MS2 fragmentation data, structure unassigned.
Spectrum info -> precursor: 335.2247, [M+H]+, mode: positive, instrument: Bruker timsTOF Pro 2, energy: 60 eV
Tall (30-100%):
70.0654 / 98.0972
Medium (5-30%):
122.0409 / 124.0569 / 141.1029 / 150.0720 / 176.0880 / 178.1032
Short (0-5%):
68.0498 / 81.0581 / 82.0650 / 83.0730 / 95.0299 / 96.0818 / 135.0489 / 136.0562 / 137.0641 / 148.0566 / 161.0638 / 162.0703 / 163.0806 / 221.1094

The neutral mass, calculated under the [M+H]+ assumption, is 335.2247 - 1.0073 = 334.2174 Da.
Elemental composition C18H27FN4O (+1.6 ppm, RDBE 7), picked from 19 formulas within 10 ppm.
Assigned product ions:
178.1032 C11H13FN+, loss of C7H15N3O
176.0880 C11H11FN+, loss of C7H17N3O
150.0720 C9H9FN+, loss of C9H19N3O
141.1029 C7H13N2O+, loss of C11H15FN2
124.0569 C7H7FN+, loss of C11H21N3O
122.0409 C7H5FN+, loss of C11H23N3O
98.0972 C6H12N+, loss of C12H16FN3O
96.0818 C6H10N+, loss of C12H18FN3O
70.0654 C4H8N+, loss of C14H20FN3O; pyrrolinium (proline/pyrrolidine immonium)
Correct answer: CN1CCCC(NC(=O)NCC2CCN(c3ccc(F)cc3)C2)C1 with formula C18H27FN4O
Can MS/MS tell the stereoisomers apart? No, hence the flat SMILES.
